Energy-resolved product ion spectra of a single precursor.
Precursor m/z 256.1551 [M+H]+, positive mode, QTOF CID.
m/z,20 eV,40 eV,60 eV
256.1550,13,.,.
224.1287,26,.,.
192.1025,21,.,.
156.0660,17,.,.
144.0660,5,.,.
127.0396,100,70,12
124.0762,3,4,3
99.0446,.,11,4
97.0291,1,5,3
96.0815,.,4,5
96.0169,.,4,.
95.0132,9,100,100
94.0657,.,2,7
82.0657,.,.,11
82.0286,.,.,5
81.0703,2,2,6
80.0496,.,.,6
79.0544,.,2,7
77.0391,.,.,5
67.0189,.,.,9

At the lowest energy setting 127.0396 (C6H7O3+) is the base peak; at the highest, 95.0132 (C5H3O2+) is.
1. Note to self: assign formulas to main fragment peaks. 224.1287 C12H18NO3+; 192.1025 C11H14NO2+; 156.0660 C7H10NO3+; 127.0396 C6H7O3+; 99.0446 C5H7O2+; 95.0132 C5H3O2+; 82.0657 C5H8N+
2. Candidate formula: C13H21NO4
3. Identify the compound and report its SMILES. COC(=O)C1(C(=O)N2CCC(C)C(OC)C2)CC1
4. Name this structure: methyl 1-(3-methoxy-4-methylpiperidine-1-carbonyl)cyclopropane-1-carboxylate
